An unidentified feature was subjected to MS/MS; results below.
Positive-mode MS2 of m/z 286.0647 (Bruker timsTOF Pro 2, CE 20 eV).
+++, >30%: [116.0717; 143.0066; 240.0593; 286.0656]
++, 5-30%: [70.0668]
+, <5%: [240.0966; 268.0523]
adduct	[M+H]+
neutral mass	285.0568
precursor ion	C13H14ClFNO3+
fragments	240.0593 C12H12ClFNO+, 143.0066 C7H5ClF+, 116.0717 C5H10NO2+, 70.0668 C4H8N+
neutral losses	CH2O2 (formic acid (or H2O + CO)) to 240.0593
diagnostic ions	70.0668 = pyrrolinium (proline/pyrrolidine immonium)
formula	C13H13ClFNO3
rdbe	7
groups	carboxylic acid, amide, benzene ring, pyrrolidine, aryl fluoride, aryl chloride
smiles	O=C(O)C1CCCN1C(=O)Cc1ccc(F)cc1Cl
